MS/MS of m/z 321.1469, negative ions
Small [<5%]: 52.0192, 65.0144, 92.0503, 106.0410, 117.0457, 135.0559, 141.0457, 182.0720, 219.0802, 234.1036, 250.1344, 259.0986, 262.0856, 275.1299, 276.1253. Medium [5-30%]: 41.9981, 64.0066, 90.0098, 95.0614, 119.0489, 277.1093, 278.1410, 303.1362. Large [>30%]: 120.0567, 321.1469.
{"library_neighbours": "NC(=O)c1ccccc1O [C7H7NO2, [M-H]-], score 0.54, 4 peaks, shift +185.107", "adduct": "[M-H]-", "neutral_mass": "322.1542", "candidate_formulas": "C17H18N6O (-0.1 ppm), C19H21F3O (-0.8 ppm), C17H26N2S2 (+1.4 ppm), C15H27ClO5 (-1.6 ppm), C22H20F2 (+2.7 ppm); 20 CHNOPSFCl formulas within 5 ppm", "formula": "C17H18N6O", "precursor_ion": "C17H17N6O-", "fragments": "303.1362 C17H15N6-, 278.1410 C16H16N5-, 95.0614 C5H7N2-", "diagnostic_ions": "41.9981 = cyanate", "smiles": "Cc1cc(Nc2ccc(C(N)=O)cc2)nc(-n2nc(C)cc2C)n1", "instrument": "Orbitrap ID-X, MSn scans merged into one pseudo-MS2", "collision_energy": "NCE 20/40/60 merged"}
